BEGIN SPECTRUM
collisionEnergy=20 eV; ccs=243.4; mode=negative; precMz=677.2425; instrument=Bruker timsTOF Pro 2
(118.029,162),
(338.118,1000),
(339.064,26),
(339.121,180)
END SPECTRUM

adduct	[2M-H]-
neutral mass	339.1253
formula	C15H21N3O4S
smiles	CNS(=O)(=O)C1CCN(CC(O)COc2ccccc2C#N)C1
